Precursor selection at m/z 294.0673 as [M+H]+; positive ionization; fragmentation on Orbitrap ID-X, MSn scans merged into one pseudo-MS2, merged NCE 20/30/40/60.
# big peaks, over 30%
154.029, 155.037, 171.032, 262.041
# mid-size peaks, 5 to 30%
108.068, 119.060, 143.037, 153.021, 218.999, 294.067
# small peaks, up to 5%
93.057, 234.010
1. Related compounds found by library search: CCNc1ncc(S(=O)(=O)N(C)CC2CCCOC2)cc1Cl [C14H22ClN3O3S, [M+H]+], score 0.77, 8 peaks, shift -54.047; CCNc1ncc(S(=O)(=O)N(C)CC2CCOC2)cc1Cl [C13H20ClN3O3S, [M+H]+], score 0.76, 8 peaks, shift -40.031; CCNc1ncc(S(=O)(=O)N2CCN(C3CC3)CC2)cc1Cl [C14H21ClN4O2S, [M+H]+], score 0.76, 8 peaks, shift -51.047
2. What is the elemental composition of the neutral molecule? C10H16ClN3O3S
3. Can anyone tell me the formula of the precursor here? C10H17ClN3O3S+
4. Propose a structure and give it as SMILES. CCNc1ncc(S(=O)(=O)NCCOC)cc1Cl
